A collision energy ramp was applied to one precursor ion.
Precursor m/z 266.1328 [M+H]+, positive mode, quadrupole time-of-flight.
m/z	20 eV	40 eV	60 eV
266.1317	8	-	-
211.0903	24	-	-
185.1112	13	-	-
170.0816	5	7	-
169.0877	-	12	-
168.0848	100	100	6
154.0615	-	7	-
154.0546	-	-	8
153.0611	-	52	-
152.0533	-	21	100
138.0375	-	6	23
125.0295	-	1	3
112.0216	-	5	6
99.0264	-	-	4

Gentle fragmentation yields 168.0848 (C9H14NS+) as the main ion, while stronger fragmentation makes 152.0533 (C8H10NS+) the main ion.
Which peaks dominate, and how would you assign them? 211.0903 C10H15N2OS+, 185.1112 C9H17N2S+, 168.0848 C9H14NS+, 153.0611 C8H11NS+, 152.0533 C8H10NS+, 138.0375 C7H8NS+
Which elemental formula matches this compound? C13H19N3OS
Can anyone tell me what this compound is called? 1-[1-(4-tert-butyl-1,3-thiazol-2-yl)ethyl]-3-(prop-2-yn-1-yl)urea
What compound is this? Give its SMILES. C#CCNC(=O)NC(C)c1nc(C(C)(C)C)cs1
